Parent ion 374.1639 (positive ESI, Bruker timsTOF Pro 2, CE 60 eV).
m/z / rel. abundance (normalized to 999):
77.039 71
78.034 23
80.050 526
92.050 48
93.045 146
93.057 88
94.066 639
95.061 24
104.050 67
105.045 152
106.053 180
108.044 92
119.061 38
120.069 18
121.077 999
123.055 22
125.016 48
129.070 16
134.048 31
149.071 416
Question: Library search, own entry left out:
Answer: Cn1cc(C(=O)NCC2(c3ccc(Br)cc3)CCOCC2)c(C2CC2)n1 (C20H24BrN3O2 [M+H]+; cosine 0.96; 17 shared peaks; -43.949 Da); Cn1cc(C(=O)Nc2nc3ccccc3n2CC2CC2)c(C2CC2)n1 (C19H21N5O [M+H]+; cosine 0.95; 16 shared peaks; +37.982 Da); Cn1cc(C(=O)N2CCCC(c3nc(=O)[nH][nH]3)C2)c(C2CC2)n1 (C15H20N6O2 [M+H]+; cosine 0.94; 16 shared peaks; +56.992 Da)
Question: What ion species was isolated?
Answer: [M+H]+
Question: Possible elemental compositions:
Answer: C20H24ClN3O2 (+2.5 ppm), C13H26F2N3O5P (-3.2 ppm), C16H28N3O3PS (-6.1 ppm), C13H29FN3O4PS (-9.2 ppm), C11H25F2N7OS2 (+9.7 ppm); 74 CHNOPSFCl formulas within 10 ppm
Question: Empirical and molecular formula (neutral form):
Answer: C20H24ClN3O2
Question: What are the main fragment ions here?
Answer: 149.071 C8H9N2O+; 121.077 C7H9N2+; 94.066 C6H8N+
Question: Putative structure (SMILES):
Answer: Cn1cc(C(=O)NCC2(c3cccc(Cl)c3)CCOCC2)c(C2CC2)n1
